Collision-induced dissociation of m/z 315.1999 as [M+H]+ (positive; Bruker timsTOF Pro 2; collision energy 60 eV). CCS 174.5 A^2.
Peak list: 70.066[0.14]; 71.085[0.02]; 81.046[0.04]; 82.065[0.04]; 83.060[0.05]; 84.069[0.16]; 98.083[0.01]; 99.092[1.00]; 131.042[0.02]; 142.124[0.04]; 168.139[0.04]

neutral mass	314.1918
precursor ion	C15H25F2N4O+
fragments	168.139 C10H18NO+, 142.124 C8H16NO+, 99.092 C5H11N2+, 84.069 C4H8N2+, 83.060 C4H7N2+, 82.065 C5H8N+, 70.066 C4H8N+
formula	C15H24F2N4O
rdbe	5
groups	amide; tertiary amine; piperazine; imidazole
smiles	C1CN(Cc2nccn2C(F)F)CCN1C(=O)CC(C)CC
